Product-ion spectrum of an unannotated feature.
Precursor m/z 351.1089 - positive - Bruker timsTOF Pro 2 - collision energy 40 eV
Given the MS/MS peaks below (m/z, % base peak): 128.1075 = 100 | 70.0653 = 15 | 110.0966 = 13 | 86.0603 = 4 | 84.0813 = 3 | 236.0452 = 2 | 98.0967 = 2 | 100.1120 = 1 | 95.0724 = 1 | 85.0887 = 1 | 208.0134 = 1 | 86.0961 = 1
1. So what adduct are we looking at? [M+H]+
2. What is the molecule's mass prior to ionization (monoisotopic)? 350.1009
3. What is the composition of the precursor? C15H19ClF3N2O2+
4. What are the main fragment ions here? 128.1075 C7H14NO+; 110.0966 C7H12N+; 86.0603 C4H8NO+; 70.0653 C4H8N+
5. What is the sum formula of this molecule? C15H18ClF3N2O2
6. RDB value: 6
7. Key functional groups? amide; tertiary amine; benzene ring; morpholine; trifluoromethyl; aryl chloride
8. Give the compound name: N-[4-chloro-3-(trifluoromethyl)phenyl]-2-(2,6-dimethylmorpholin-4-yl)acetamide
9. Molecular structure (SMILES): FC(F)(F)c1cc(NC(=O)CN2CC(C)OC(C)C2)ccc1Cl
